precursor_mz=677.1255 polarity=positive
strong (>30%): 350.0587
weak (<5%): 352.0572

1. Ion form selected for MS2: [2M+Na]+
2. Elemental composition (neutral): C16H13N3O3S
3. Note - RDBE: 12
4. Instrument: Bruker timsTOF Pro 2
5. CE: 20/40/60 eV combined
6. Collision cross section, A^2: 272.5
